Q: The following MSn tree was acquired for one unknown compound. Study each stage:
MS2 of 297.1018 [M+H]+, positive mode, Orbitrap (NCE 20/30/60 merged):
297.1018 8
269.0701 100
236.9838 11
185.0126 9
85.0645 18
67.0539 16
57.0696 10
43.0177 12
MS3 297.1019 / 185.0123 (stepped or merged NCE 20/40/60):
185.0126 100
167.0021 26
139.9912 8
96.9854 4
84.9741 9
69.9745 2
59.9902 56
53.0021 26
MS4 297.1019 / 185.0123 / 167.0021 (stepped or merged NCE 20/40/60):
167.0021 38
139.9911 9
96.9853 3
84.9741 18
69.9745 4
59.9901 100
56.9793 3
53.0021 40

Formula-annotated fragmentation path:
C12H17N4O3S+, minus C7H12O gives C5H5N4O2S+, minus H2O gives C5H3N4OS+
{"formula": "C12H16N4O3S", "smiles": "CCOC(=O)c1ncn2nc(NCC3CCCO3)sc12"}
